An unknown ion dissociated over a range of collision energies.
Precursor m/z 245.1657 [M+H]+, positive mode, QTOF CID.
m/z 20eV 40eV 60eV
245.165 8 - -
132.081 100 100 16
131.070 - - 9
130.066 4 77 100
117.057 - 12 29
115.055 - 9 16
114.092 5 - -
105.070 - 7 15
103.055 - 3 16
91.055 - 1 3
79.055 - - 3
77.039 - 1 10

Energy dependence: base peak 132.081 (C9H10N+) at low CE -> 130.066 (C9H8N+) at high CE.
Fragments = 132.081 C9H10N+; 130.066 C9H8N+; 117.057 C8H7N+; 115.055 C9H7+; 105.070 C8H9+; 103.055 C8H7+
Formula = C15H20N2O
Smiles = c12ccccc1CNC(C(=O)NCCC1CC1)C2
